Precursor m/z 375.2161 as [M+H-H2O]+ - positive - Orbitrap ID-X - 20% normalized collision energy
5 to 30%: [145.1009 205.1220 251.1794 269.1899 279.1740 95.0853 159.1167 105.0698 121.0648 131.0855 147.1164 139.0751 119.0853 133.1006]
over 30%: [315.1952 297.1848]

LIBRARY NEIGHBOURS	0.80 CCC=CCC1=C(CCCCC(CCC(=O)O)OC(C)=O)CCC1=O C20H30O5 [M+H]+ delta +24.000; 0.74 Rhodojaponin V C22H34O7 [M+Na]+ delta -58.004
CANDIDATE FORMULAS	C22H32O6 (-1.3 ppm), C15H32N6O4S (-3.0 ppm), C15H29F5N4O2 (-4.3 ppm); 27 CHNOPSFCl formulas within 5 ppm
FORMULA	C22H32O6
NEUTRAL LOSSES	C2H4O2 (acetic acid) to 315.1952
SMILES	C1(O)C=C(CO)C2(COC(C)=O)CCC(C)C(C)(CCC3=CC(=O)OC3)C2C1
NAME	Blinin
REPORTED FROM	Eschenbachia blinii
